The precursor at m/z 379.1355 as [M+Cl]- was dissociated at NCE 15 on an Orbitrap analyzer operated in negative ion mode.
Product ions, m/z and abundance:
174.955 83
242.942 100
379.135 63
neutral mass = 344.1671
formula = C18H24N4OS
